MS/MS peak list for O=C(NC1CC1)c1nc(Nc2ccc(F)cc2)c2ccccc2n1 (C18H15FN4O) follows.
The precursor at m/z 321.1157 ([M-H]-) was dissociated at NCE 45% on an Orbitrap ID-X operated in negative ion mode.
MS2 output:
110.041; 4 <C6H5FN-> / 117.046; 7 / 135.037; 3 / 211.068; 14 / 238.079; 100 <C14H9FN3-> / 321.116; 3 <C18H14FN4O->
